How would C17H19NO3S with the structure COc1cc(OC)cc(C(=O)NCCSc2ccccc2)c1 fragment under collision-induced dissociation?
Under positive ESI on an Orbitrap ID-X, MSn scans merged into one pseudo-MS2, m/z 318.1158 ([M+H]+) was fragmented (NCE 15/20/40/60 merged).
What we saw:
  79.0177, 29
  107.0127, 23
  109.0106, 32
  122.0361, 45
  137.0417, 31
  155.0700, 36
  165.0545, 100
  208.0968, 30
